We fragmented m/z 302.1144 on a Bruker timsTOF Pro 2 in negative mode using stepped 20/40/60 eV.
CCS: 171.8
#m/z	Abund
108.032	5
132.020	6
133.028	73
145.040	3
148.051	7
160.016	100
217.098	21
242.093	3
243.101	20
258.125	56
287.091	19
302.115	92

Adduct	[M-H]-
Formula	C15H17N3O4
Smiles	Cc1noc2ncc(NC(=O)C3CCCC(C(=O)O)C3)cc12
